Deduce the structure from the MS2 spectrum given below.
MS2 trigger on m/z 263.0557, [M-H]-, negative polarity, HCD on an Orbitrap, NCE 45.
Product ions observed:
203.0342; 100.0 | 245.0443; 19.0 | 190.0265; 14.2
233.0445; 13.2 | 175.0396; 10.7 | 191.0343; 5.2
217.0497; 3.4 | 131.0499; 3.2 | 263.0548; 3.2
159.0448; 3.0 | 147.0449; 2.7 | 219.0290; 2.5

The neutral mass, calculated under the [M-H]- assumption, is 263.0557 + 1.0073 = 264.0630 Da.
16 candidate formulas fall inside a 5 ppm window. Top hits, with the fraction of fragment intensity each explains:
C11H14F2O3S -0.7 ppm, 92%
C13H12O6 -1.6 ppm, 100%
C8H13ClN4O4 +1.7 ppm, 100%
Tied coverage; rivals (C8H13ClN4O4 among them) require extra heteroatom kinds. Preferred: C13H12O6, -1.6 ppm, RDBE 8.
Product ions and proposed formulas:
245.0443 C13H9O5-, loss of water (H2O)
233.0445 C12H9O5-, loss of formaldehyde (CH2O)
217.0497 C12H9O4-, loss of CH2O2
203.0342 C11H7O4-, loss of C2H4O2
191.0343 C10H7O4-, loss of C3H4O2
190.0265 C10H6O4-, loss of C3H5O2
175.0396 C10H7O3-, loss of C3H4O3
159.0448 C10H7O2-, loss of C3H4O4
131.0499 C9H7O-, loss of C4H4O5
NP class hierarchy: Polyketides > Chromanes
The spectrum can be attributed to Penialidin F, C13H12O6, CC1(O)Cc2oc3cc(O)c(O)cc3c(=O)c2CO1.
Stereochemistry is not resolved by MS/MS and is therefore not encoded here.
